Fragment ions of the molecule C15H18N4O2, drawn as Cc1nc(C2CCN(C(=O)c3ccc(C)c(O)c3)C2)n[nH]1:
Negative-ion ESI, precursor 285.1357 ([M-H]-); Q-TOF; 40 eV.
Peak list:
{"data": {"108.054": 8.1, "151.101": 100.0, "202.087": 36.7}}
